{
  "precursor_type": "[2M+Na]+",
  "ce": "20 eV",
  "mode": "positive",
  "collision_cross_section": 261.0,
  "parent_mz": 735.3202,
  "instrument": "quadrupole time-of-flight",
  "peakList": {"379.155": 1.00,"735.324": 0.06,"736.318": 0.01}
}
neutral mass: 356.1649
formula: C19H21FN4O2
fragments: 379.155 C19H21FN4NaO2+
rdbe: 11
